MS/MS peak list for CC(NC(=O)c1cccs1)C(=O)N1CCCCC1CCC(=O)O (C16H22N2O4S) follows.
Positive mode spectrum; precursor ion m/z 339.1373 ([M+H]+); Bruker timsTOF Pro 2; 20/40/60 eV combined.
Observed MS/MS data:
81.0706[0.025] C6H9+;82.9957[0.021] C4H3S+;95.0862[0.024] C7H11+;110.9903[1.000] C5H3OS+;122.0969[0.047] C8H12N+;123.0811[0.020] C8H11O+;140.1074[0.294] C8H14NO+;154.0324[0.220] C7H8NOS+;
158.1181[0.967] C8H16NO2+;182.0273[0.137] C8H8NO2S+
